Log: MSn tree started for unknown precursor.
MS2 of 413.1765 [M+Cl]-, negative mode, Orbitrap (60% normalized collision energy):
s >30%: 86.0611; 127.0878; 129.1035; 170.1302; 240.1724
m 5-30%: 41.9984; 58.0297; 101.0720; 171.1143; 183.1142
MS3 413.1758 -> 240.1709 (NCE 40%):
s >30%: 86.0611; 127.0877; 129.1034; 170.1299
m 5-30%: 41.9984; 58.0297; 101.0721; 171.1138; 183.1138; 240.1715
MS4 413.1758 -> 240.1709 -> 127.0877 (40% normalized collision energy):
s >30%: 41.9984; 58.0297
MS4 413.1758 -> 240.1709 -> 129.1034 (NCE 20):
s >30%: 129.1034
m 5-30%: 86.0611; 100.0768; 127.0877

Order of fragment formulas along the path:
C19H27ClFN4O3- -(C7H5ClFNO)-> C12H22N3O2- -(C6H11NO)-> C6H11N2O-
C19H27ClFN4O3- -(C7H5ClFNO)-> C12H22N3O2- -(C6H9NO)-> C6H13N2O-
Question: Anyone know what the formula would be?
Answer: C19H27FN4O3
Question: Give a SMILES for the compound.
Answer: CC(C)C(=O)NCCNC(=O)C1CCCN(C(=O)Nc2ccccc2F)C1
